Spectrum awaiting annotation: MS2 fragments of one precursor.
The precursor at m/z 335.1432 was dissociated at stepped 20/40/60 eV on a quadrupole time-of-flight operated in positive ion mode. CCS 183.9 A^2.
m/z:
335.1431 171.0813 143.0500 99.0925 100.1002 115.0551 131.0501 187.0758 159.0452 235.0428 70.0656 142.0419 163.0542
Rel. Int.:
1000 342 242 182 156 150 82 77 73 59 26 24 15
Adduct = [M+H]+
Formula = C17H22N2O3S
Smiles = CCOc1ccc2cc(S(=O)(=O)N3CCN(C)CC3)ccc2c1
